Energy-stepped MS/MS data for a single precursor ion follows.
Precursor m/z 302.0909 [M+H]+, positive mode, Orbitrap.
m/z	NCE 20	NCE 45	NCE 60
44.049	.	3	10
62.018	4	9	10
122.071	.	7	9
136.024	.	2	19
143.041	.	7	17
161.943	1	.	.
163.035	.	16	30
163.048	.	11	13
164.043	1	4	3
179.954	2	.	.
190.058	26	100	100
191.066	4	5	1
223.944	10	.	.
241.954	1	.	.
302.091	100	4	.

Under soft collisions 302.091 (C13H12F4N3O+) leads; under hard collisions 190.058 (C7H7F3N3+) leads.
1. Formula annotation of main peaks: 190.058 C7H7F3N3+, 143.041 C6H5F2N2+
2. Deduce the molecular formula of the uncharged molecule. C13H11F4N3O
3. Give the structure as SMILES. Fc1ccc(OCCNc2cc(C(F)(F)F)ncn2)cc1
